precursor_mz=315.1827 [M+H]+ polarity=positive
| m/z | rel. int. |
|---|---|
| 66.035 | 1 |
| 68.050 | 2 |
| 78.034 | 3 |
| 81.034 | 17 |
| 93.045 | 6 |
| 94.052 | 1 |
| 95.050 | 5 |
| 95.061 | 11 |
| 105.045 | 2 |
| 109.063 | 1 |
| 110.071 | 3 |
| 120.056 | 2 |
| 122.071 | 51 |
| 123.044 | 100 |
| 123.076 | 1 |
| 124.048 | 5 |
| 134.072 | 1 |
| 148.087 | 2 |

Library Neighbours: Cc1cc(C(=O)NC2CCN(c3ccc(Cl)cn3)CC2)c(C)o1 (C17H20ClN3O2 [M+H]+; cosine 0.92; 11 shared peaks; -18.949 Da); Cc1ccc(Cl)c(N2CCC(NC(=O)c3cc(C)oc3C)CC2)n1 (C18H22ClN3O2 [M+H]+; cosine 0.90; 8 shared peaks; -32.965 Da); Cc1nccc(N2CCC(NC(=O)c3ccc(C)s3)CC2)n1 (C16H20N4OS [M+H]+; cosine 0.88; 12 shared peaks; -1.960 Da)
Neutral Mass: 314.1743
Formula: C17H22N4O2
Fragments: 123.044 C7H7O2+; 122.071 C6H8N3+; 95.061 C5H7N2+; 93.045 C5H5N2+; 81.034 C5H5O+
Smiles: Cc1cc(C(=O)NC2CCN(c3ncncc3C)CC2)c(C)o1
Instrument: Bruker timsTOF Pro 2
Collision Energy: 60 eV
